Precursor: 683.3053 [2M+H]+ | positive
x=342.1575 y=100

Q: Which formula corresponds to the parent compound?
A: C17H19N5O3
Q: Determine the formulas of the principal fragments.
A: 342.1575 C17H20N5O3+
Q: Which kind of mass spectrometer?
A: Bruker timsTOF Pro 2
Q: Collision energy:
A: 20 eV
Q: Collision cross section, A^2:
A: 240.7
